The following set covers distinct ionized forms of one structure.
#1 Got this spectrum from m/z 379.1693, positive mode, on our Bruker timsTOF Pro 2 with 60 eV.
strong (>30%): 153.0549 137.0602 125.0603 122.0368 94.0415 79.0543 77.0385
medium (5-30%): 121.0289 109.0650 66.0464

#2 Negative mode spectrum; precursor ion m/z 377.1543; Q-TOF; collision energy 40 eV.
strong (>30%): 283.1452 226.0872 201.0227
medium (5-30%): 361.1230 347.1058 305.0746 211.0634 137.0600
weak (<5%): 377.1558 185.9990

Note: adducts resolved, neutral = 378.1620 from 379.1693 as [M+H]+, 378.1616 from 377.1543 as [M-H]-.
Proposed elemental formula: C19H26N2O4S. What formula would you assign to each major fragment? from the [M+H]+ precursor, 137.0602 C8H9O2+, 122.0368 C7H6O2+, 94.0415 C6H6O+, 79.0543 C6H7+, 77.0385 C6H5+. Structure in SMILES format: CCN(CC)Cc1ccc(NS(=O)(=O)c2ccc(OC)c(OC)c2)cc1.
